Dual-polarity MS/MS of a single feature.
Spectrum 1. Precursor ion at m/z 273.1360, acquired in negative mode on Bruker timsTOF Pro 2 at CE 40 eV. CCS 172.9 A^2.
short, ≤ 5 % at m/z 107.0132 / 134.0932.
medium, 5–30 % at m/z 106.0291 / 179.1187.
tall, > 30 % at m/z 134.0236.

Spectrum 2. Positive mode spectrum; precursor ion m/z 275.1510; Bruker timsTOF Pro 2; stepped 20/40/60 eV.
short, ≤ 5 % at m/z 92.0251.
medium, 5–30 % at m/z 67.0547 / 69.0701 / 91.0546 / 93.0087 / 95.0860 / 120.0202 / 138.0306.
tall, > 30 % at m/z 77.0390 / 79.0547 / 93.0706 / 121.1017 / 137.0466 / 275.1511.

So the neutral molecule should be 274.1433 from 273.1360 as [M-H]-, 274.1437 from 275.1510 as [M+H]+.
Based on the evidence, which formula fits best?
C14H18N4O2
Which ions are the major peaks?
from the [M-H]- precursor, 179.1187 C10H15N2O-; 106.0291 C6H4NO-
Proper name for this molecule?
5-[5-(3-cyclopentylpropyl)-1,2,4-oxadiazol-3-yl]-1,2-dihydropyrazin-2-one
Deduced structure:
c1(CCCC2CCCC2)nc(-c2c[nH]c(=O)cn2)no1
